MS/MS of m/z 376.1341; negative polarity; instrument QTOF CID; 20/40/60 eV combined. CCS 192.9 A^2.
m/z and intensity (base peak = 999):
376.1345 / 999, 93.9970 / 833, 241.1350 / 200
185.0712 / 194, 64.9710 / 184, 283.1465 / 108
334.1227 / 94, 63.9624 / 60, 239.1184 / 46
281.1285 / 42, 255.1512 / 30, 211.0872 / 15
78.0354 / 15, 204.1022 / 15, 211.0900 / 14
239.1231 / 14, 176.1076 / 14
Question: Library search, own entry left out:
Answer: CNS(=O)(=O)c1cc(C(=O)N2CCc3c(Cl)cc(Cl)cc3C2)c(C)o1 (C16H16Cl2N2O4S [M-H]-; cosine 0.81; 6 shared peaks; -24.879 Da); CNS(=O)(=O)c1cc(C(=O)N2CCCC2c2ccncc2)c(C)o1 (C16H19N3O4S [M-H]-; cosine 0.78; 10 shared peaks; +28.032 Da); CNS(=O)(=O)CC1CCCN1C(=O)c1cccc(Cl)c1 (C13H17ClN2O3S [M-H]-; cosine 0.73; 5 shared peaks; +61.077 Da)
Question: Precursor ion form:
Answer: [M-H]-
Question: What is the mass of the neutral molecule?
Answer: 377.1409
Question: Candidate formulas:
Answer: C18H23N3O4S (+1.2 ppm), C11H20FN9O3S (+5.3 ppm), C18H23F4NOS (-6.0 ppm), C10H24FN5O7S (+8.8 ppm), C13H21ClFN7O3 (+9.4 ppm); 98 CHNOPSFCl formulas within 10 ppm
Question: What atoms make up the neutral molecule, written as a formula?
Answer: C18H23N3O4S
Question: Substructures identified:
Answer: amide, sulfonamide, pyridine, furan
Question: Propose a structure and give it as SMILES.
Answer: S(=O)(=O)(NC)c1cc(C(=O)N2CCCCCC2c2ccncc2)c(C)o1
